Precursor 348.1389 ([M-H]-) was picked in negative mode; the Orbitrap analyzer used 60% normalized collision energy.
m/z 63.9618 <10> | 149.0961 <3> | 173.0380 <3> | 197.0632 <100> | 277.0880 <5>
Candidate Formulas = C17H23N3O3S (+0.5 ppm), C20H19F4N (+2.3 ppm), C19H24ClNO3 (+4.9 ppm), C13H22F2N5O2P (-5.0 ppm); 34 CHNOPSFCl formulas within 5 ppm
Formula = C17H23N3O3S
Smiles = CC(C)(C)c1ccc(S(=O)(=O)Nc2cnn(C3CCOC3)c2)cc1
